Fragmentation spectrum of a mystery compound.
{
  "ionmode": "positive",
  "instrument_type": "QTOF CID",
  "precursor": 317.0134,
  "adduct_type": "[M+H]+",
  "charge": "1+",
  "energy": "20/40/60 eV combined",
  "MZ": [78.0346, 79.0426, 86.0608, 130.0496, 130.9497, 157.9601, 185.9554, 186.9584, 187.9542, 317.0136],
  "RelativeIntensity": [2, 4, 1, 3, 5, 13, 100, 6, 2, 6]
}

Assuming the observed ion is [M+H]+, M is 317.0134 - 1.0073 = 316.0061 Da.
The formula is C11H13BrN2O4 (+0.8 ppm, RDBE 6).
Going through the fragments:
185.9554 C6H5BrNO+, loss of C5H9NO3
157.9601 C5H5BrN+, loss of C6H9NO4
79.0426 C5H5N+, loss of C6H9BrNO4
Structure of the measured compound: 4-(4-bromo-1-methyl-1H-pyrrole-2-carbonyl)morpholine-2-carboxylic acid, C11H13BrN2O4, Cn1cc(Br)cc1C(=O)N1CCOC(C(=O)O)C1.
